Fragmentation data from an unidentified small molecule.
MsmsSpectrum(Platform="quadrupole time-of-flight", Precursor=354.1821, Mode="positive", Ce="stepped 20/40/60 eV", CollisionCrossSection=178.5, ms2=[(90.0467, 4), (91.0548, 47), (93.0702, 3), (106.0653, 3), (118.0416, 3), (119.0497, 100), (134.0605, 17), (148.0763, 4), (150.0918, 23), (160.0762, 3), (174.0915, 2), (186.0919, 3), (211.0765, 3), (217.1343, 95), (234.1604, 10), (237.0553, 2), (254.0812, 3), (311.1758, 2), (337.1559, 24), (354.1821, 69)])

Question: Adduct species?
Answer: [M+H]+
Question: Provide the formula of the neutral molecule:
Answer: C20H23N3O3
Question: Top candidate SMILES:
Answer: CN(C(=O)c1cccc(COc2ccccc2C(N)=O)c1)C1CCNC1
